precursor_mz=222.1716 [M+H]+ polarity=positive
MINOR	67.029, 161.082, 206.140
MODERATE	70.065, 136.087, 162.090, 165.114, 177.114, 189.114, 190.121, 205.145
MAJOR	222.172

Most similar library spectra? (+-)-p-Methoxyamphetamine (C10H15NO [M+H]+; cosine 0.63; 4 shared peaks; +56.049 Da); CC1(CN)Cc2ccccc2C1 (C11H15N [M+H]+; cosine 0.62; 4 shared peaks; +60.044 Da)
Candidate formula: C11H19N5
What's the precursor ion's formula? C11H20N5+
Which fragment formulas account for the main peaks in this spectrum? 205.145 C11H17N4+; 190.121 C10H14N4+; 189.114 C10H13N4+; 177.114 C9H13N4+; 165.114 C8H13N4+; 162.090 C8H10N4+; 136.087 C7H10N3+; 70.065 C4H8N+
What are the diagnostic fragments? 70.065 = pyrrolinium (proline/pyrrolidine immonium)
Class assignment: Organic nitrogen compounds > Organonitrogen compounds > Amines
Structural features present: primary amine, pyrrolidine, pyrimidine
Proposed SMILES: CC(C)c1cc(N2CCC(N)C2)nc(N)n1
Instrument: Orbitrap ID-X
Energy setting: merged NCE 20/60
